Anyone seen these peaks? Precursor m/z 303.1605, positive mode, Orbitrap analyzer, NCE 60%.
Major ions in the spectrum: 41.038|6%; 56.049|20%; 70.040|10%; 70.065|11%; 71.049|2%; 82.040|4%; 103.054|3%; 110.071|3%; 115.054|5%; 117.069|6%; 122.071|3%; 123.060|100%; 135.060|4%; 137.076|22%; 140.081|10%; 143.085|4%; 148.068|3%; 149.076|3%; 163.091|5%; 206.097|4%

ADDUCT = [M+H]+
CANDIDATE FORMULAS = C19H18N4 (+0.3 ppm), C15H23FO5 (+0.9 ppm), C16H27FS2 (-2.0 ppm), C16H19FN4O (-3.5 ppm), C9H24FN4O4P (+4.3 ppm); 14 CHNOPSFCl formulas within 5 ppm
FORMULA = C16H19FN4O
SMILES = Cc1cc(CCC(=O)N2CC(Cn3ccnn3)C2)ccc1F
